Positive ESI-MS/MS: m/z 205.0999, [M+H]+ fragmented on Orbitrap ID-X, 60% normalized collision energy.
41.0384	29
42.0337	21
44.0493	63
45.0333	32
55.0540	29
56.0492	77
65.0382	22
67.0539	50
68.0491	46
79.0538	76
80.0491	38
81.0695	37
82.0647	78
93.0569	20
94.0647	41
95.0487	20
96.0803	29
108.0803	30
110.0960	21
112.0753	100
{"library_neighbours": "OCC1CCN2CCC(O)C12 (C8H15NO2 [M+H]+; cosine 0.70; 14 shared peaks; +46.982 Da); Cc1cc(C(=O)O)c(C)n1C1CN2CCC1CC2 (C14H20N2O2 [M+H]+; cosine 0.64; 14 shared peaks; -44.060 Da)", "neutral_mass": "204.0932", "formula": "C8H16N2O2S", "rdbe": "2", "smiles": "N=S1(=O)CCC2(CC1)CNCCO2"}
